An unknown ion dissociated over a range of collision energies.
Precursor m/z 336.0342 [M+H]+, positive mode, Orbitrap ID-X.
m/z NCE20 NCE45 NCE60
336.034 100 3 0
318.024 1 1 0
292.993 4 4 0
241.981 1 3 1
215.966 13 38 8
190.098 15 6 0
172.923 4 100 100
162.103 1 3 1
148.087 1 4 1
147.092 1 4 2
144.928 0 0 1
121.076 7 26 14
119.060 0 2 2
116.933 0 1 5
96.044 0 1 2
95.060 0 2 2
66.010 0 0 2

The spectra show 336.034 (C14H15BrN3O2+) as the strongest signal at low energy, with 172.923 (C5H2BrO2+) taking its place at high energy.
Fragments	215.966 C7H7BrNO2+, 190.098 C10H12N3O+, 172.923 C5H2BrO2+, 121.076 C7H9N2+
Formula	C14H14BrN3O2
Smiles	Brc1ccc(C(=O)N2CCN(c3ccccn3)CC2)o1
